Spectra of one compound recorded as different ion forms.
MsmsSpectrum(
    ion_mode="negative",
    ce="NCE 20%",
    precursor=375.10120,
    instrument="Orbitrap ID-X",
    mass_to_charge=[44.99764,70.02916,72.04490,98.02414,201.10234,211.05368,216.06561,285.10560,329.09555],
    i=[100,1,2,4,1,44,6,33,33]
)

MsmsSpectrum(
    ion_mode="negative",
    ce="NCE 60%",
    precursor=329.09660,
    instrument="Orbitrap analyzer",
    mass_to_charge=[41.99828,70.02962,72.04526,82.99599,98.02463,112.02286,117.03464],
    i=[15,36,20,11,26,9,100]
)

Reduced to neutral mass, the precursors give 330.1030 from 375.10120 as [M+HCOO]-; 330.1039 from 329.09660 as [M-H]-.
1. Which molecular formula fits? C17H18N2O3S
2. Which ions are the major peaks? from the [M-H]- precursor, 117.03464 C8H5O-, 98.02463 C4H4NO2-, 72.04526 C3H6NO-, 70.02962 C3H4NO-, 41.99828 CNO-
3. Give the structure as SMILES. CC(O)(CNC(=O)NCc1cccs1)c1cc2ccccc2o1
